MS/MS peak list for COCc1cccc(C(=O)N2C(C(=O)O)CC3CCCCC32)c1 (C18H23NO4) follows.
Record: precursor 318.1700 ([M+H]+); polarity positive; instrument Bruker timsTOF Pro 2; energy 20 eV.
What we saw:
+++ > 30 % at m/z 149.0603 [C9H9O2+].
++ 5–30 % at m/z 124.1124 [C8H14N+] 272.1651 [C17H22NO2+] 318.1708 [C18H24NO4+].
+ ≤ 5 % at m/z 119.0497 [C8H7O+] 286.1450 [C17H20NO3+].
